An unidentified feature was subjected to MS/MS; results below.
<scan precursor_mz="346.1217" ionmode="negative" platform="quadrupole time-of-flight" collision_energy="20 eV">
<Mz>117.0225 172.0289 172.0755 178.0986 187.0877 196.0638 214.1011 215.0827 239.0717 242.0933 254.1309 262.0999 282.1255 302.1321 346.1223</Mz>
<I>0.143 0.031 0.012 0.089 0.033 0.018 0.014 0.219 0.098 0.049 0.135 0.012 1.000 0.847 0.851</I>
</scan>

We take [M-H]-, so the intact neutral weighs 346.1217 + 1.0073 = 347.1290 Da.
Accurate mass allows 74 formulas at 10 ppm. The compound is C17H18FN3O4 (+2.4 ppm, 10 rings plus double bonds).
Fragment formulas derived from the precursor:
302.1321 C16H17FN3O2-, loss of carbon dioxide (CO2)
242.0933 C13H12N3O2-, loss of C4H5FO2
178.0986 C9H12N3O-, loss of C8H5FO3
117.0225 C7H3NO-, loss of C10H14FN2O3
Fragment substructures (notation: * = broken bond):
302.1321 *c1ccc(C(=O)NC(c2nc(C3CC3)no2)C(C)C)c(F)c1
178.0986 *NC(c1nc(C2CC2)no1)C(C)C
Best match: CC(C)C(NC(=O)c1ccc(C(=O)O)cc1F)c1nc(C2CC2)no1 [C17H18FN3O4]
